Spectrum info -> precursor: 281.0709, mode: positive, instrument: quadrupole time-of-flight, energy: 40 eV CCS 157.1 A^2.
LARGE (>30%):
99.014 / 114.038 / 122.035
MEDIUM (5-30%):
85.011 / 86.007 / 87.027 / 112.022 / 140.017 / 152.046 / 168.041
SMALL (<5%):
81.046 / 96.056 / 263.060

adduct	[M+H]+
formula	C11H12N4O3S
smiles	CCc1ncsc1C(=O)Nc1ccn(CC(=O)O)n1
